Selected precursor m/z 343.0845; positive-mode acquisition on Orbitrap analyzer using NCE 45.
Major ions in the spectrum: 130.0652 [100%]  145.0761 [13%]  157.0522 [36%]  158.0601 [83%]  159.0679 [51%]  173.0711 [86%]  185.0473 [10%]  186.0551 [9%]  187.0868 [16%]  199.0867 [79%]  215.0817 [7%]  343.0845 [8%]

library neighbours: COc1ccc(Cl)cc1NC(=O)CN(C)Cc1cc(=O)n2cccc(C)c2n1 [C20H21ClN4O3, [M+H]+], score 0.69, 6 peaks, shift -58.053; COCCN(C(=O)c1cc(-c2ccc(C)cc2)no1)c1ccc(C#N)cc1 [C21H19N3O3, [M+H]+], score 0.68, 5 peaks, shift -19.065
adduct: [M+H]+
formula: C18H15ClN2O3
groups: amide, benzene ring, pyridine, furan, aryl chloride
smiles: O=C(COc1ccc(Cl)cc1)NCc1cccnc1-c1ccco1
